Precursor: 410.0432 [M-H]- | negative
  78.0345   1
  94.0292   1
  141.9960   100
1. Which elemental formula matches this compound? C20H14FN3O2S2
2. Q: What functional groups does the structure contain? aniline nitrogen, sulfonamide, benzene ring, pyridine, thiazole, aryl fluoride
3. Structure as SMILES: c1ccc(-c2nc(-c3ccccc3NS(=O)(=O)c3cccnc3)cs2)c(F)c1
4. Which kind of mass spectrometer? Orbitrap ID-X
5. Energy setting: NCE 45%
